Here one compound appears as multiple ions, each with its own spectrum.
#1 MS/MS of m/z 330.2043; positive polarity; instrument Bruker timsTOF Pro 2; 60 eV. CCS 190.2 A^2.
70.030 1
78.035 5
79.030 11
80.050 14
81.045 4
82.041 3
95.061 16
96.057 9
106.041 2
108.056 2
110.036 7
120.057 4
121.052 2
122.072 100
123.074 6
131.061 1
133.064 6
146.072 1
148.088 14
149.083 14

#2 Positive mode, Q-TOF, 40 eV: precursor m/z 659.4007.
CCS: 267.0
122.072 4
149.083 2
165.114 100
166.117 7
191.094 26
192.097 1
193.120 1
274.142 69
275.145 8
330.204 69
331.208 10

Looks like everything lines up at 329.1970 from 330.2043 as [M+H]+, 329.1967 from 659.4007 as [2M+H]+ neutral.
- Formula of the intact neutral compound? C16H23N7O
- Major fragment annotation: from the [M+H]+ precursor, 149.083 C7H9N4+; 148.088 C8H10N3+; 122.072 C6H8N3+; 95.061 C5H7N2+; 80.050 C5H6N+
- Structure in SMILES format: CC(C)(C)n1cc(NC(=O)N2CCN(c3ncccn3)CC2)cn1
- Library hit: N-(1-tert-butyl-1H-pyrazol-4-yl)-4-(pyrimidin-2-yl)piperazine-1-carboxamide
